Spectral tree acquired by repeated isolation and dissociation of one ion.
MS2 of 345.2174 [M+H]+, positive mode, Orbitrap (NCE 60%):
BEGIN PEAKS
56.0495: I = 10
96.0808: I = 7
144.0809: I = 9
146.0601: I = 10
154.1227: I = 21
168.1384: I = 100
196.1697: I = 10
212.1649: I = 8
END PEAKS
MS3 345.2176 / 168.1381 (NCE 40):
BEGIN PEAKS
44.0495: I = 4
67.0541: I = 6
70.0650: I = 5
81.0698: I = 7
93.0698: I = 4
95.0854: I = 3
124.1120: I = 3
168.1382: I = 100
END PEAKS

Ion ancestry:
C20H29N2O3+, minus C10H11NO2 gives C10H18NO+
1. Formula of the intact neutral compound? C20H28N2O3
2. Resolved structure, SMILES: OC(COc1ccc2cc[nH]c2c1)CN1CCC2(CCOCC2)CC1
